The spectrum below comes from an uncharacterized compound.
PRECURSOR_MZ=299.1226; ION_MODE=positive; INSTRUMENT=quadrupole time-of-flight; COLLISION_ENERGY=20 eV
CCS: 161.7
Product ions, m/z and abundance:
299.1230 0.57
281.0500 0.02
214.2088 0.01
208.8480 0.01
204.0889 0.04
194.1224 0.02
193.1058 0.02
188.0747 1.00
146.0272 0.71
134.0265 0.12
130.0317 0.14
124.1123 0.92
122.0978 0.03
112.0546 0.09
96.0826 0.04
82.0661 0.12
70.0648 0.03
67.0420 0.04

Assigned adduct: [M+H-CH3OH]+. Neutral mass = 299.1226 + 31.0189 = 330.1415 Da.
Taking C15H23FN2O3S from the 58 candidates at 10 ppm (+0.6 ppm error, RDBE 5).
Fragment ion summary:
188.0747 C8H14NO2S+, loss of C6H6FN
146.0272 C5H8NO2S+, loss of C9H12FN
134.0265 C4H8NO2S+, loss of C10H12FN
130.0317 C5H8NOS+, loss of C9H12FNO
82.0661 C5H8N+, loss of C9H12FNO2S
So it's COC(C)CS(=O)(=O)N1CCC(Nc2ccccc2F)CC1, which fits C15H23FN2O3S.
